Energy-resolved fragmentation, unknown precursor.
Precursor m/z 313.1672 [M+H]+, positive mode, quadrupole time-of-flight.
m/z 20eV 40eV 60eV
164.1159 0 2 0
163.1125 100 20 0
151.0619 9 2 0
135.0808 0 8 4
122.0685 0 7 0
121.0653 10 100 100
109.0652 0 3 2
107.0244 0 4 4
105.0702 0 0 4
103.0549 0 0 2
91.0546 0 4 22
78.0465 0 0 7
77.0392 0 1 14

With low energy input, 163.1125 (C11H15O+) is the prominent product ion; with high energy input, 121.0653 (C8H9O+) is.
Fragments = 163.1125 C11H15O+; 121.0653 C8H9O+; 91.0546 C7H7+; 77.0392 C6H5+
Formula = C17H20N4O2
Name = N-[1-(4-methoxyphenyl)-2-methylpropyl]-3-methyl-[1,2]oxazolo[5,4-d]pyrimidin-4-amine
Smiles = c1cc(C(Nc2ncnc3onc(C)c23)C(C)C)ccc1OC
